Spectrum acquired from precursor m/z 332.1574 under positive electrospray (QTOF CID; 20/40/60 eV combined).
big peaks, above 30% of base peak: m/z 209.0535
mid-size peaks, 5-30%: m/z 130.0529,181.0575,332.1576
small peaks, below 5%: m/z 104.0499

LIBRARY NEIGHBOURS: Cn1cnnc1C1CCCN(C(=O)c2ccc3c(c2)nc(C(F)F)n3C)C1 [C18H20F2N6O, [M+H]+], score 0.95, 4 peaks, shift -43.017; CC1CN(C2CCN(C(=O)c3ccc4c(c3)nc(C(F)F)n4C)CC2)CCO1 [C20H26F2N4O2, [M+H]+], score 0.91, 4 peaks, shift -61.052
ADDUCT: [M+H-H2O]+
FORMULA: C18H21F2N3O2
SMILES: Cn1c(C(F)F)nc2cc(C(=O)N3CCCC(O)(C4CC4)C3)ccc21
NAME: 3-cyclopropyl-1-[2-(difluoromethyl)-1-methyl-1H-1,3-benzodiazole-5-carbonyl]piperidin-3-ol
